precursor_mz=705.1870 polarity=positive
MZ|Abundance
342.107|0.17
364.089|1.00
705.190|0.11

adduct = [2M+Na]+
formula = C15H14F3N3O3
instrument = Bruker timsTOF Pro 2
collision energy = 20 eV
ccs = 241.8
